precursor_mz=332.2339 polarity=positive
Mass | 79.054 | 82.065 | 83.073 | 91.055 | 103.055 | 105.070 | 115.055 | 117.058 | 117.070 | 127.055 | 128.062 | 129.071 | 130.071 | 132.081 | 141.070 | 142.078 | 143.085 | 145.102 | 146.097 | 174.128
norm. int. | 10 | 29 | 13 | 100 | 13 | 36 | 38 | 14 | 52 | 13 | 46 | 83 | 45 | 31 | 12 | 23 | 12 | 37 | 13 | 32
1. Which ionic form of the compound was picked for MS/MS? [M+H]+
2. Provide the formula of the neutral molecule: C19H29N3O2
3. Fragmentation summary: 174.128 C12H16N+; 145.102 C11H13+; 129.071 C10H9+; 128.062 C10H8+; 117.070 C9H9+; 115.055 C9H7+; 105.070 C8H9+; 91.055 C7H7+
4. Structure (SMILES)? CC1(C)OCCC1NC(=O)N1CCC(CN)(c2ccccc2)CC1
5. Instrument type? Bruker timsTOF Pro 2
6. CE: 60 eV
7. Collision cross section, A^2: 182.9
